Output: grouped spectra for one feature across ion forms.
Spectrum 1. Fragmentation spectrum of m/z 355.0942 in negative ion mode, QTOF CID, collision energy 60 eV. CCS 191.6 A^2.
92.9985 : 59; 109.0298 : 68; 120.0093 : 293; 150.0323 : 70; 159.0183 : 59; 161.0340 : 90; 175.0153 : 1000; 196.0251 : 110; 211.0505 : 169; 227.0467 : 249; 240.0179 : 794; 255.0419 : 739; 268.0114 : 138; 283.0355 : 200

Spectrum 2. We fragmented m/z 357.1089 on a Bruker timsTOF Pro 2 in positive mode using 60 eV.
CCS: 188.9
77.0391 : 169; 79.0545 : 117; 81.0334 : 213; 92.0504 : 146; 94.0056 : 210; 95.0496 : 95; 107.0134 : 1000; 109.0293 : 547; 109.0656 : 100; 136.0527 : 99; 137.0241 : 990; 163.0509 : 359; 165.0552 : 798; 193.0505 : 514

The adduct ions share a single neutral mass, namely 356.1015 from 355.0942 as [M-H]-; 356.1016 from 357.1089 as [M+H]+.
FORMULA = C18H16N2O6
FRAGMENTS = from the [M+H]+ precursor, 193.0505 C10H9O4+; 165.0552 C9H9O3+; 137.0241 C7H5O3+; 109.0293 C6H5O2+; 107.0134 C6H3O2+
SMILES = COc1cc(C(=O)Nc2ccc3c(c2)oc(=O)n3C)cc2c1OCCO2
